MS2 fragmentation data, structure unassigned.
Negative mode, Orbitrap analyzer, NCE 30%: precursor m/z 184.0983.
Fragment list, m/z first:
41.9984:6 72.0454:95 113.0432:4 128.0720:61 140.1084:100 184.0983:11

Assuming [M-H]-, what neutral mass results? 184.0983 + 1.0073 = 185.1056 Da.
Of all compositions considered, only C9H15NO3 agrees within 5 ppm (error +2.1 ppm, RDBE 3).
Breaking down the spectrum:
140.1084 C8H14NO-, loss of carbon dioxide (CO2)
128.0720 C6H10NO2-, loss of C3H4O
72.0454 C3H6NO-, loss of C6H8O2
41.9984 CNO-, loss of C8H14O2; cyanate
Q: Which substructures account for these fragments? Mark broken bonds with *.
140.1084 *C1CCCN(C(=O)CC)C1
128.0720 *N1CCCC(C(=O)O)C1
72.0454 *N(*)C(=O)CC
Answer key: 1-propionylpiperidine-3-carboxylic acid (C9H15NO3); SMILES CCC(=O)N1CCCC(C(=O)O)C1
